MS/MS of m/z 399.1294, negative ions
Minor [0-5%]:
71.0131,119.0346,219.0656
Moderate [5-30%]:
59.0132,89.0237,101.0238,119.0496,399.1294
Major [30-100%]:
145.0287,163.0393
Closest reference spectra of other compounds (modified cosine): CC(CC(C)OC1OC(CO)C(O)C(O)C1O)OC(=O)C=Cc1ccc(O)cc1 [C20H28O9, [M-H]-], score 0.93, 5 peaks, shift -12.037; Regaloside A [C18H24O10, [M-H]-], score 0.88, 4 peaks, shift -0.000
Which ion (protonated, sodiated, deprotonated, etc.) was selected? [M-H]-
Mass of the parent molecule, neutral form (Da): 400.1369
Possible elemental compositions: C18H24O10 (-0.7 ppm), C21H25N2O2PS (-1.9 ppm), C15H24F3N2O5P (-2.0 ppm), C14H26ClFN4O4S (+4.9 ppm); 77 CHNOPSFCl formulas within 5 ppm
Give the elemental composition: C18H24O10
Fragment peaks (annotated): 163.0393 C9H7O3-, 145.0287 C9H5O2-, 119.0496 C8H7O-, 101.0238 C4H5O3-, 59.0132 C2H3O2-
Give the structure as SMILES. O(CC(CO)OC(=O)C=Cc1ccc(O)cc1)C1OC(CO)C(O)C(O)C1O
Name: Regaloside H
Which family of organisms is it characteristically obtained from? Liliaceae
Instrument: Orbitrap ID-X
CE: 30% (normalized)
